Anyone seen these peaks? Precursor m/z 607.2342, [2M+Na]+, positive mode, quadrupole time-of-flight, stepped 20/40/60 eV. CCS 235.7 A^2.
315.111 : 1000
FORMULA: C15H17FN2O3
